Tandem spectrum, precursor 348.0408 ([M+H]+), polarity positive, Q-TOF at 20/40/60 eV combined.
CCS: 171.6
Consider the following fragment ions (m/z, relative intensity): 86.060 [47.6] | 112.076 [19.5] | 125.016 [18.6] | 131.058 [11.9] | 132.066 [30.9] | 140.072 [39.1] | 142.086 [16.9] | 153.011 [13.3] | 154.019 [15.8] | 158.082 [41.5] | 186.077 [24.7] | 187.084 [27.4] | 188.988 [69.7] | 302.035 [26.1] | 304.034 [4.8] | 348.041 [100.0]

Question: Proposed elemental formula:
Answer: C14H15Cl2NO5
Question: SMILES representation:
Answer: CC(Oc1cccc(Cl)c1Cl)C(=O)N1CCOC(C(=O)O)C1
